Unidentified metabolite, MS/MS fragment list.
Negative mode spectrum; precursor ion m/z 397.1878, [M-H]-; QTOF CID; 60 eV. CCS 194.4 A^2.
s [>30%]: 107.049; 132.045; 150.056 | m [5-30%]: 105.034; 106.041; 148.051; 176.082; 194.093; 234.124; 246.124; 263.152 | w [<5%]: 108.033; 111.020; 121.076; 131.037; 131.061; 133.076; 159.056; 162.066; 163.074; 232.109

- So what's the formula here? C21H26N4O4
- Molecule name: 2-hydroxy-3-methyl-N-{[3-(morpholine-4-carbonyl)-4H,5H,6H,7H-pyrazolo[1,5-a]pyridin-5-yl]methyl}benzamide
- SMILES: Cc1cccc(C(=O)NCC2CCn3ncc(C(=O)N4CCOCC4)c3C2)c1O
